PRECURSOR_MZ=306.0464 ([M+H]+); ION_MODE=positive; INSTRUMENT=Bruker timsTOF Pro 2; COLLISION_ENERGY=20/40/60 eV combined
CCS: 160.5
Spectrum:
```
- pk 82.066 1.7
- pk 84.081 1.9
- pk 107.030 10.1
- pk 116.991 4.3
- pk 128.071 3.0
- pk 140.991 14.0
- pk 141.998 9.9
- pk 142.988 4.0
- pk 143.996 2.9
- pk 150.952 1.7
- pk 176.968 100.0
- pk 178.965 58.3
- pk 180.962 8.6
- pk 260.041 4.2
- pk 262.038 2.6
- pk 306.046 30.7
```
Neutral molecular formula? C13H14Cl2FNO2
In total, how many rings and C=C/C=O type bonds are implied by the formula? 6
Functional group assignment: carboxylic acid, tertiary amine, benzene ring, piperidine, aryl fluoride, aryl chloride
So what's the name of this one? 1-[(2,3-dichloro-4-fluorophenyl)methyl]piperidine-2-carboxylic acid
Proposed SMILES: O=C(O)C1CCCCN1Cc1ccc(F)c(Cl)c1Cl
